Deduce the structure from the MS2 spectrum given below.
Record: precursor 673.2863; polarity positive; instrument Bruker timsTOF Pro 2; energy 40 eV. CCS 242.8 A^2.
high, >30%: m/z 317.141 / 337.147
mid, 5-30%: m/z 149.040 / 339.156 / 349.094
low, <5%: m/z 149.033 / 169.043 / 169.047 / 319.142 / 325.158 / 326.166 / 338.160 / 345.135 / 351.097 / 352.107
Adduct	[2M+H]+
Formula	C16H18F2N4O2
Smiles	CC(F)(F)c1ccc(C(=O)N2CCCC(c3nc(=O)[nH][nH]3)C2)cc1
